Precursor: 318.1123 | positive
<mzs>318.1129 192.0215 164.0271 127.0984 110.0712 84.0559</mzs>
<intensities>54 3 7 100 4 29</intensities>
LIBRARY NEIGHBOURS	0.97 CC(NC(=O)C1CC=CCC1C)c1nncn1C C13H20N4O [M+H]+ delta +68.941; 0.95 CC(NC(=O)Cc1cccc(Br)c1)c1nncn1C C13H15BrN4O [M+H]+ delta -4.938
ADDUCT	[M+H]+
FORMULA	C15H16ClN5O
PRECURSOR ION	C15H17ClN5O+
SMILES	CC(NC(=O)Cc1c[nH]c2cc(Cl)ccc12)c1nncn1C
INSTRUMENT	Bruker timsTOF Pro 2
COLLISION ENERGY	20 eV
CCS	172.5
